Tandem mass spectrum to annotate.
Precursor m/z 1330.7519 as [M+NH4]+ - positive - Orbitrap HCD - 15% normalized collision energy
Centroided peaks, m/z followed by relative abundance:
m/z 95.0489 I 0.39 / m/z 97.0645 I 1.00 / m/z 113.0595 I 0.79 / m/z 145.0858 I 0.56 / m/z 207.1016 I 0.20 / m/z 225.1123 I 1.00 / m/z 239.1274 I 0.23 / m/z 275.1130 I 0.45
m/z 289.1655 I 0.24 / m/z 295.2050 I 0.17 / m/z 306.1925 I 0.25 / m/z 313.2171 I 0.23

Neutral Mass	1312.7180
Precursor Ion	C67H112NO25+
Fragments	275.1130 C12H19O7+; 113.0595 C6H9O2+; 97.0645 C6H9O+
Formula	C67H108O25
Rdbe	14
Class	Lipids and lipid-like molecules > Steroids and steroid derivatives > Steroidal glycosides
Groups	ester, ketone, alcohol, methoxy, glycoside, steroid-type tetracycle
Smiles	CC=C(C)C(=O)OC1CC2C(CC=C3CC(OC4CC(OC)C(OC5CC(OC)C(OC6CC(OC)C(OC7CC(OC)C(OC8CC(OC)C(OC9OC(CO)C(O)C(O)C9O)C(C)O8)C(C)O7)C(C)O6)C(C)O5)C(C)O4)CCC32C)C2(O)CCC(C(C)=O)C12C
